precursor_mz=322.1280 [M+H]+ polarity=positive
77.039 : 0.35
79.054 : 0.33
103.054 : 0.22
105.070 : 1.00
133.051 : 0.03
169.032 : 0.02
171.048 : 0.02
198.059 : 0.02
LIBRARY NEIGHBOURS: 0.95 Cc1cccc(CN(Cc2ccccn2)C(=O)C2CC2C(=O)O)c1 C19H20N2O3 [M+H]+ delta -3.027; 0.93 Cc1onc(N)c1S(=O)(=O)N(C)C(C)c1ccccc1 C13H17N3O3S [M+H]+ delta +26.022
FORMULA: C15H14F3N5
PRECURSOR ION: C15H15F3N5+
FRAGMENTS: 133.051 C6H5N4+; 105.070 C8H9+; 103.054 C8H7+; 79.054 C6H7+; 77.039 C6H5+
SMILES: C(F)(F)(F)c1nc(N(C)Cc2ccc(C)cc2)c2nc[nH]c2n1
INSTRUMENT: Bruker timsTOF Pro 2
COLLISION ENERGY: 60 eV
CCS: 167.6
